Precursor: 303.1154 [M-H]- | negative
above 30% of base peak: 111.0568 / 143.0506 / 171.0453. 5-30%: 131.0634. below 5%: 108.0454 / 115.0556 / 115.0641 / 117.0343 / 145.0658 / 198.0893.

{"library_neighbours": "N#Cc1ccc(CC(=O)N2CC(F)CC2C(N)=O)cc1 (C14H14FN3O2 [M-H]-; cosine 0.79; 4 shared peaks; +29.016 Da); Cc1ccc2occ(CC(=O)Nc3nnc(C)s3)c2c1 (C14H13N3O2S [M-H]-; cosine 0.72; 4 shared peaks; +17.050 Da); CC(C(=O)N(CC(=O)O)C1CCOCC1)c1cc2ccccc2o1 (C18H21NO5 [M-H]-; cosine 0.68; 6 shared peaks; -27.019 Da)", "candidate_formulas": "C16H17FN2O3 (+1.2 ppm), C12H16N8S (+2.7 ppm), C11H21ClN6S (-3.3 ppm), C12H21F4O2P (+3.8 ppm), C11H17F5N2O2 (+5.5 ppm); 45 CHNOPSFCl formulas within 10 ppm", "formula": "C16H17FN2O3", "name": "(2S,4R)-4-fluoro-1-[2-(2-methyl-1-benzofuran-3-yl)acetyl]pyrrolidine-2-carboxamide", "smiles": "C(C(=O)N1CC(F)CC1C(N)=O)c1c(C)oc2ccccc12", "instrument": "Bruker timsTOF Pro 2", "collision_energy": "40 eV", "ccs": "180.3"}
